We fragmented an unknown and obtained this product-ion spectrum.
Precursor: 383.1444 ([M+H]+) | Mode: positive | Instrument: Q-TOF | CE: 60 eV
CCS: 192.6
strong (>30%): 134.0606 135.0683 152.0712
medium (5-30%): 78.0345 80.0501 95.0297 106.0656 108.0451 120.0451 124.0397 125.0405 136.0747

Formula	C18H23FN2O4S
Smiles	CCN(CC)S(=O)(=O)c1ccc(=O)n(CCCOc2ccc(F)cc2)c1
